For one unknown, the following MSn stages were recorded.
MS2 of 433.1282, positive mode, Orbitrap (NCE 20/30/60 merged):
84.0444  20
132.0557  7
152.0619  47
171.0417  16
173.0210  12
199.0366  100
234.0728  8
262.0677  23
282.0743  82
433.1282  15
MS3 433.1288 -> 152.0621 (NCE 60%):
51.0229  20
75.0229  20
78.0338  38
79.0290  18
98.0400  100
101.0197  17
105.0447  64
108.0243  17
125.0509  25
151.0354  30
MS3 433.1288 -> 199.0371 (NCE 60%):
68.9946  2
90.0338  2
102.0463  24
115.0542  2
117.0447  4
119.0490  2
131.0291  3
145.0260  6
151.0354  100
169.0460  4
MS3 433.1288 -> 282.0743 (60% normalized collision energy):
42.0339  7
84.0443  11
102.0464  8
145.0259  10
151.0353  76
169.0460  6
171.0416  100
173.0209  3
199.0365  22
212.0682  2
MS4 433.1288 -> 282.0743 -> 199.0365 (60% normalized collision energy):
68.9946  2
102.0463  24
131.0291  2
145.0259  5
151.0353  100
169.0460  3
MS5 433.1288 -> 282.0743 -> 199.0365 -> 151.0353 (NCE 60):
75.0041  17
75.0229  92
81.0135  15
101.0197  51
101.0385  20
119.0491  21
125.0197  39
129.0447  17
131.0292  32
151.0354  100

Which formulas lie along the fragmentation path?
C21H17F4N4O2+ -(C14H10F3NO2)-> C7H7FN3+
C21H17F4N4O2+ -(C11H11FN4O)-> C10H6F3O+
C21H17F4N4O2+ -(C7H6FN3)-> C14H11F3NO2+ -(C4H5NO)-> C10H6F3O+ -(CHFO)-> C9H5F2+
Adduct: [M+H]+
Formula: C21H16F4N4O2
Smiles: O=C(Nc1cc2cn[nH]c2cc1F)C1=C(C)NC(=O)CC1c1ccc(C(F)(F)F)cc1
